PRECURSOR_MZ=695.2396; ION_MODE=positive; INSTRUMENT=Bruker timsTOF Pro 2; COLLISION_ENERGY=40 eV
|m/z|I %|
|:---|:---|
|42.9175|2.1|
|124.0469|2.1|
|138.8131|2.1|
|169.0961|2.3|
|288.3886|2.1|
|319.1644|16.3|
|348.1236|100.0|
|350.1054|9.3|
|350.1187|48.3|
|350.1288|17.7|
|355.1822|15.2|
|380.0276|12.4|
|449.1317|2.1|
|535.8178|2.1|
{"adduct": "[2M+H]+", "formula": "C16H18ClN5O2"}
